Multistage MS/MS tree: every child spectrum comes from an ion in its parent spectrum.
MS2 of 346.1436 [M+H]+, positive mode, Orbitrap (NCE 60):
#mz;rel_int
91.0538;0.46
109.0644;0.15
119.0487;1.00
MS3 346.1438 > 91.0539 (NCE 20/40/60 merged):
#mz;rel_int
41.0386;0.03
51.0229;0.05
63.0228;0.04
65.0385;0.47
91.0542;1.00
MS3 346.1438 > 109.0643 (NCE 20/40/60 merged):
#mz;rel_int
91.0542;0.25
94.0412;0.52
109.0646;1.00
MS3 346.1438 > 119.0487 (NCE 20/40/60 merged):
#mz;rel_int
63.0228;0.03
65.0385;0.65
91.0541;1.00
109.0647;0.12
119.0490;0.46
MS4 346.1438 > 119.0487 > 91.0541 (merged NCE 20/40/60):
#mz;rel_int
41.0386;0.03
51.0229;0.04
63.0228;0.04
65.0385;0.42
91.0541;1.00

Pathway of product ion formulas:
C22H20NO3+ -(C15H13NO3)-> C7H7+
C22H20NO3+ -(C15H11NO2)-> C7H9O+
C22H20NO3+ -(C14H13NO2)-> C8H7O+ -(CO)-> C7H7+
Question: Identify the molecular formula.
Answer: C22H19NO3
Question: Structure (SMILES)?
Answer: Cc1ccccc1C(=O)Nc1ccc(OC(=O)c2ccccc2C)cc1
